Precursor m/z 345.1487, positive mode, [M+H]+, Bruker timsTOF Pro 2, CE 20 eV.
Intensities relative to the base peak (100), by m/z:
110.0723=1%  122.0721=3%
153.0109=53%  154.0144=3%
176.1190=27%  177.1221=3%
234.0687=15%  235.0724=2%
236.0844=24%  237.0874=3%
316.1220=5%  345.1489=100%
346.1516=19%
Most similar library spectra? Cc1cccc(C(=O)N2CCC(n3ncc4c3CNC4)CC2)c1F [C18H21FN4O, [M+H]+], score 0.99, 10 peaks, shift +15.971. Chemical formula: C18H21ClN4O. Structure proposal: c1cc(C(=O)N2CCC(n3ncc4c3CNC4)CC2)cc(C)c1Cl.
